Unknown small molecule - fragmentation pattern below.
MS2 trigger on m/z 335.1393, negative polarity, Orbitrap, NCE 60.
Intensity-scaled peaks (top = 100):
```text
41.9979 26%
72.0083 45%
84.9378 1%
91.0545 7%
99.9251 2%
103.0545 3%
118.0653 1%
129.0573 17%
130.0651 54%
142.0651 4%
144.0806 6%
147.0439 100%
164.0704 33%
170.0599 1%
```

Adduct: [M-H]-
Neutral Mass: 336.1474
Precursor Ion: C20H19N2O3-
Fragments: 147.0439 C9H7O2-, 130.0651 C9H8N-, 72.0083 C2H2NO2-
Diagnostic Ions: 41.9979 = cyanate
Formula: C20H20N2O3
Rdbe: 12
Class: Organic acids and derivatives > Carboxylic acids and derivatives > Amino acids, peptides, and analogues
Groups: carboxylic acid; amide; benzene ring; indole
Smiles: Cc1cc2ccccc2n1CC(=O)NC(Cc1ccccc1)C(=O)O
Name: EiM08-12773
